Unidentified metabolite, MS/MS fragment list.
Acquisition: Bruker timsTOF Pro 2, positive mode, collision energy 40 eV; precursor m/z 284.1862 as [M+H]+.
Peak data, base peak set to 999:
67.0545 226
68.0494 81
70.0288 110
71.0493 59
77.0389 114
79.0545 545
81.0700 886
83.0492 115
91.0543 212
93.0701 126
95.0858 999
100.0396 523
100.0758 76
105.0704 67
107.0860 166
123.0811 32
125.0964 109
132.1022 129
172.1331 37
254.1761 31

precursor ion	C15H26NO4+
formula	C15H25NO4
rdbe	4
groups	amide, methoxy, pyrrolidine
smiles	O1CCC(C(=O)N2CC(OC)C(OC)C2)(C2CC2)CC1
